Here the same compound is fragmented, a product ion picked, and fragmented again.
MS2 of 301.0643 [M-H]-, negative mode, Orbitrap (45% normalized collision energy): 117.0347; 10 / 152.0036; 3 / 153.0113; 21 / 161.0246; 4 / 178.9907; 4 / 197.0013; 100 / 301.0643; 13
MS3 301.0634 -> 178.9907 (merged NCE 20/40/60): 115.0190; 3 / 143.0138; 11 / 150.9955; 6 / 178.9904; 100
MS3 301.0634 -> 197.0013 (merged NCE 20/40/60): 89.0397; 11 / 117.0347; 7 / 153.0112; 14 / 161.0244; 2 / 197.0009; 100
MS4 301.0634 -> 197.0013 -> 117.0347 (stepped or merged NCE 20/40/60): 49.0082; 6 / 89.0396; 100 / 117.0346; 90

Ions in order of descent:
C17H14ClO3- -(C8H10O)-> C9H4ClO2-
C17H14ClO3- -(C8H8)-> C9H6ClO3- -(CHClO2)-> C8H5O-
1. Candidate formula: C17H15ClO3
2. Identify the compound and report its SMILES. C(COC(=O)C=Cc1ccc(Cl)c(O)c1)c1ccccc1
